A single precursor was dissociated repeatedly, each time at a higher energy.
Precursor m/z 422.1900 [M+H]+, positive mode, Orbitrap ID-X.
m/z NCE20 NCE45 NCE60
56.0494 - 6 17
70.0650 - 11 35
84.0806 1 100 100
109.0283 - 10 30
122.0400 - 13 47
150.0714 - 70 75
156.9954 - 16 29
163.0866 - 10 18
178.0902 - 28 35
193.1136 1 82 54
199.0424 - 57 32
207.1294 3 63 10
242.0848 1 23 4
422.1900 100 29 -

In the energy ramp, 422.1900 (C21H29FN3O3S+) starts as the base peak and 84.0806 (C5H10N+) ends as it.
Question: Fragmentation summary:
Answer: 242.0848 C11H16NO3S+, 207.1294 C12H16FN2+, 199.0424 C9H11O3S+, 193.1136 C11H14FN2+, 156.9954 C6H5O3S+, 150.0714 C9H9FN+, 122.0400 C7H5FN+, 84.0806 C5H10N+
Question: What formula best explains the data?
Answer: C21H28FN3O3S
Question: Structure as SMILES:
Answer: CCCOc1ccc(S(=O)(=O)NCCN2CCN(c3ccc(F)cc3)CC2)cc1
